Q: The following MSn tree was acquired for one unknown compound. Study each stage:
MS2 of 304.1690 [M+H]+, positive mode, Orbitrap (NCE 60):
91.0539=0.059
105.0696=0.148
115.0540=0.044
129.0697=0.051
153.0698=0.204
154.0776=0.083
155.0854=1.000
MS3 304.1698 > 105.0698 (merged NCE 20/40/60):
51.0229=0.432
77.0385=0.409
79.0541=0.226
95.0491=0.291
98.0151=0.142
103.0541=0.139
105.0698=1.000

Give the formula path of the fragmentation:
C21H22NO+ -(C13H13NO)-> C8H9+
{"formula": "C21H21NO", "smiles": "CC(NC(=O)CCc1ccccc1)c1ccc2ccccc2c1"}
